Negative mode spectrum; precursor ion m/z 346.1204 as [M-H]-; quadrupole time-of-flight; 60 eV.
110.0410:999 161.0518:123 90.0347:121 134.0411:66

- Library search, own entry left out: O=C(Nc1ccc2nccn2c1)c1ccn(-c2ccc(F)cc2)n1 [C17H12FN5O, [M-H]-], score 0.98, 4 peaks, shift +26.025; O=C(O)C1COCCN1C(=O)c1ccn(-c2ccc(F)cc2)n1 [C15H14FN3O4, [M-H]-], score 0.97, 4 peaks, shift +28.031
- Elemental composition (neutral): C17H18FN3O4
- Main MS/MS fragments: 161.0518 C9H6FN2-; 90.0347 C6H4N-
- Functional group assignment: carboxylic acid; amide; benzene ring; pyrazole; aryl fluoride
- Compound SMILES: O=C(O)CN(C(=O)c1ccn(-c2cccc(F)c2)n1)C1CCOCC1
- Assigned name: 2-{1-[1-(3-fluorophenyl)-1H-pyrazol-3-yl]-N-(oxan-4-yl)formamido}acetic acid
